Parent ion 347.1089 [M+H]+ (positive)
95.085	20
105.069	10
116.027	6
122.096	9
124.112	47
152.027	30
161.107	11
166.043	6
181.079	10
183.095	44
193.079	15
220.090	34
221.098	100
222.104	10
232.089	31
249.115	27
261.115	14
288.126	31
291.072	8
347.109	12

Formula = C17H19ClN4S
Groups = aniline nitrogen, nitrile, benzene ring, aryl chloride
Smiles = CC1CCC2(CC1)C(Nc1cccc(Cl)c1)=NC(=S)N2CC#N
Instrument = Orbitrap ID-X
Collision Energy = NCE 45%
